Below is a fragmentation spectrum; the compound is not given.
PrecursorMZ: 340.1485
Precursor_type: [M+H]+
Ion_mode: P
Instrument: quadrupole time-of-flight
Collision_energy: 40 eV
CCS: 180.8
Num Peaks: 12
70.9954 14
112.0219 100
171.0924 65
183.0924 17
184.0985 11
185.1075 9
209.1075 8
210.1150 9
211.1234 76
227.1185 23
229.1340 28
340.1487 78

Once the [M+H]+ adduct is accounted for, M = 340.1485 - 1.0073 = 339.1412 Da.
49 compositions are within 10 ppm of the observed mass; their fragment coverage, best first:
C14H24F2NO4P +0.4 ppm, 100%
C19H21N3OS +2.0 ppm, 100%
C12H18FN9S +6.6 ppm, 100%
In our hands C19H21N3OS and C12H18FN9S covered the product ions equally; we went with C19H21N3OS (+2.0 ppm, RDBE 11).
Sub-formulas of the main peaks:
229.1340 C14H17N2O+, loss of C5H5NS
227.1185 C14H15N2O+, loss of C5H7NS
211.1234 C14H15N2+, loss of C5H7NOS
184.0985 C12H12N2+, loss of C7H10NOS
183.0924 C12H11N2+, loss of C7H11NOS
171.0924 C11H11N2+, loss of C8H11NOS
112.0219 C5H6NS+, loss of C14H16N2O
For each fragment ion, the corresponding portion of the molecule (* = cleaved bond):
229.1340 *OC1CCN(c2cc(C)nc3ccccc23)C1
227.1185 *OC1CCN(c2cc(C)nc3ccccc23)C1
211.1234 *C1CCN(c2cc(C)nc3ccccc23)C1
112.0219 *Cc1csc(C)n1
So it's s1cc(COC2CCN(c3cc(C)nc4ccccc34)C2)nc1C, which fits C19H21N3OS.
